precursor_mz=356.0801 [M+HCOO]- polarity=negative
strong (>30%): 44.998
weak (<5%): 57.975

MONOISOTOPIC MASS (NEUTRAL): 311.0827. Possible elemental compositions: C9H17F4NO4S (+1.5 ppm), C12H19F2NO2S2 (-2.0 ppm), C14H17NO5S (-2.7 ppm), C11H19Cl2N3O3 (+5.0 ppm); 24 CHNOPSFCl formulas within 5 ppm. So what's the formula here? C14H17NO5S. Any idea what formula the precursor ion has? C15H18NO7S-. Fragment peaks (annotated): 57.975 CNS-; 44.998 CHO2-. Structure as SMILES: CC1OC(Oc2ccc(CN=C=S)cc2)C(O)C(O)C1O. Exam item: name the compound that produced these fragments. Moringin. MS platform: Orbitrap ID-X. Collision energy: 20% (normalized).
